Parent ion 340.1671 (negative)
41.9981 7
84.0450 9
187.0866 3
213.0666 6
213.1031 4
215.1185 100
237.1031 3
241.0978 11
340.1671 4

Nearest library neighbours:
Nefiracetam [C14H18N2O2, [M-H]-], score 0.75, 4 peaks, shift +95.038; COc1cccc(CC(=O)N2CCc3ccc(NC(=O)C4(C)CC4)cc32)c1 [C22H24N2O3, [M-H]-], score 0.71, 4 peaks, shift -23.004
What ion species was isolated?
[M-H]-
Candidate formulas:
C10H25FN7O3P (+0.9 ppm), C19H23N3O3 (+1.3 ppm), C9H21F2N9O3 (+2.4 ppm), C11H27N5O5S (+3.2 ppm), C9H24FN9O2S (-4.1 ppm); 19 CHNOPSFCl formulas within 5 ppm
Give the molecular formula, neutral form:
C19H23N3O3
Fragment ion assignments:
241.0978 C14H13N2O2-; 215.1185 C13H15N2O-; 84.0450 C4H6NO-
Class-specific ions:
41.9981 = cyanate
Resolved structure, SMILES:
Cc1oc2nc3c(c(NC(=O)CN4CCCC4=O)c2c1C)CCCC3
Which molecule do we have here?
Coluracetam
MS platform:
Orbitrap ID-X
CE:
NCE 60%
